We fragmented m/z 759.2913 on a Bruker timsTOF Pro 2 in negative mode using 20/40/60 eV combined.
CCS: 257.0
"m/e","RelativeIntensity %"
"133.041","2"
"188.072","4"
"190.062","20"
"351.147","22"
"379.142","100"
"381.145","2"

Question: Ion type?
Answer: [2M-H]-
Question: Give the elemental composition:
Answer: C20H20N4O4
Question: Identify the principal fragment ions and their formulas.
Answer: 351.147 C19H19N4O3-; 190.062 C9H8N3O2-; 188.072 C11H10NO2-
Question: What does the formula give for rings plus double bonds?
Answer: 13
Question: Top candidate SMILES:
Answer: CC1CCN(C(=O)c2ccc3c(=O)n(C)c(=O)n(C)c3n2)c2c(O)cccc21
